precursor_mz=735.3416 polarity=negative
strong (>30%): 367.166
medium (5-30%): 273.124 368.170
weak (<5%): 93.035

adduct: [2M-H]-
formula: C21H24N2O4
fragments: 367.166 C21H23N2O4-, 273.124 C15H17N2O3-, 93.035 C6H5O-
smiles: O=C(CN1CCCC1C(=O)O)NCc1ccccc1COc1ccccc1
name: (2R)-1-[({[2-(phenoxymethyl)phenyl]methyl}carbamoyl)methyl]pyrrolidine-2-carboxylic acid
instrument: Bruker timsTOF Pro 2
collision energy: 40 eV
ccs: 264.8
